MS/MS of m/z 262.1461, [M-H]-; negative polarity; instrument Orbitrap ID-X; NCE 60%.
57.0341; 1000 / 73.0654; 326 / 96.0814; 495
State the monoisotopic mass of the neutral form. 263.1533
Composition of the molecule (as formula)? C12H22FNO4
Proposed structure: CN(C(=O)OC(C)(C)C)C(CC(C)(C)F)C(=O)O
